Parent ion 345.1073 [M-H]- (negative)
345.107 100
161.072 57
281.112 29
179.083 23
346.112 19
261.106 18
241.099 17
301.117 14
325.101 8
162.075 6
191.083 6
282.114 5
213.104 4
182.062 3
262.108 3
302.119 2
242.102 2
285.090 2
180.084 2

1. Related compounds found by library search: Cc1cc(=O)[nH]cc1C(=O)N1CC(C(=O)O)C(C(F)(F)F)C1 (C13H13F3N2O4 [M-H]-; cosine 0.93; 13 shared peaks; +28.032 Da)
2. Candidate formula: C15H17F3N2O4
3. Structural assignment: CC(C)c1cc(C(=O)N2CC(C(=O)O)C(C(F)(F)F)C2)cc(O)n1
4. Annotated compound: (3S,4S)-1-[2-hydroxy-6-(propan-2-yl)pyridine-4-carbonyl]-4-(trifluoromethyl)pyrrolidine-3-carboxylic acid
5. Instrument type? Bruker timsTOF Pro 2
6. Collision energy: 20 eV
7. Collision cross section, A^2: 174.8
